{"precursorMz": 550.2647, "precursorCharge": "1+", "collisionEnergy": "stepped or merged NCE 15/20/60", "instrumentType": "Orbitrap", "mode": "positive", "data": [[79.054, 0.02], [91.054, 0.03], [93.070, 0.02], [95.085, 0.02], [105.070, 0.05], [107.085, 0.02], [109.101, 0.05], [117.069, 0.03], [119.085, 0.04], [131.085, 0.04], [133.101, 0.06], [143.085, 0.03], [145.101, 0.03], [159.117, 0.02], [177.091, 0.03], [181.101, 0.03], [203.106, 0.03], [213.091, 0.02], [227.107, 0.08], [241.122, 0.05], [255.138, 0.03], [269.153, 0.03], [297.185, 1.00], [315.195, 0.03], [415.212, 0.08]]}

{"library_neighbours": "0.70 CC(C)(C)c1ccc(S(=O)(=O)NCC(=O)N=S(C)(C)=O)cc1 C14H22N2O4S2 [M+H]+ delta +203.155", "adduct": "[M+NH4]+", "formula": "C28H36O10", "fragments": "415.212 C24H31O6+; 297.185 C20H25O2+; 241.122 C16H17O2+; 227.107 C15H15O2+; 133.101 C10H13+; 131.085 C10H11+; 109.101 C8H13+; 105.070 C8H9+", "name": "Dehydroandrographolide succinate", "smiles": "C=C1CCC2C(C)(COC(=O)CCC(=O)O)C(OC(=O)CCC(=O)O)CCC2(C)C1C=CC1=CCOC1=O"}
